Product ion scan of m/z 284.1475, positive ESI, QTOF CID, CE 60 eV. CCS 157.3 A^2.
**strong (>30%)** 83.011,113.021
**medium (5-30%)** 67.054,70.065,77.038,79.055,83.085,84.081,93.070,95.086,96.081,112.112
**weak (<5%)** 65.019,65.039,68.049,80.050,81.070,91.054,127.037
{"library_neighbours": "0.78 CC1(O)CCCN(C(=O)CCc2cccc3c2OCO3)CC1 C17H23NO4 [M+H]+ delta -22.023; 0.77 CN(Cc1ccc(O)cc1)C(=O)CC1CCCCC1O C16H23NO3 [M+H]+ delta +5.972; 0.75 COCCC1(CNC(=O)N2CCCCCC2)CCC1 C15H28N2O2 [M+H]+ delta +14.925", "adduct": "[M+H]+", "formula": "C12H20F3NO3", "precursor_ion": "C12H21F3NO3+", "fragments": "113.021 C3H4F3O+; 112.112 C7H14N+; 95.086 C7H11+; 84.081 C5H10N+; 83.085 C6H11+; 83.011 C2H2F3+; 70.065 C4H8N+; 67.054 C5H7+", "rdbe": "2", "smiles": "CC1(O)CCCN(C(=O)CCOCC(F)(F)F)CC1", "name": "1-(4-hydroxy-4-methylazepan-1-yl)-3-(2,2,2-trifluoroethoxy)propan-1-one"}
